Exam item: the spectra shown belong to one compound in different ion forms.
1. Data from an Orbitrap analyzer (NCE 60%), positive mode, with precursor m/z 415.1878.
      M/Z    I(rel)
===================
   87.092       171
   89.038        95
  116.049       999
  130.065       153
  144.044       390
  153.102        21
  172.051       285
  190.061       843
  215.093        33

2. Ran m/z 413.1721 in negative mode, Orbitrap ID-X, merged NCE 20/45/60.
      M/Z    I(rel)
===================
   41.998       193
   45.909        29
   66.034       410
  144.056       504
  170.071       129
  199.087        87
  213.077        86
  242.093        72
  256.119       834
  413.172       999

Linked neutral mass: 414.1805 from 415.1878 as [M+H]+; 414.1794 from 413.1721 as [M-H]-
formula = C23H22N6O2
fragments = from the [M+H]+ precursor, 190.061 C9H8N3O2+, 172.051 C9H6N3O+, 130.065 C9H8N+, 116.049 C8H6N+, 87.092 C4H11N2+
smiles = N1(C(=O)Cc2c[nH]c3ccccc23)CCN(C(=O)c2cc(-c3ccncc3)n[nH]2)CC1
name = 2-(1H-INDOL-3-YL)-1-{4-[5-(PYRIDIN-4-YL)-1H-PYRAZOLE-3-CARBONYL]PIPERAZIN-1-YL}ETHAN-1-ONE
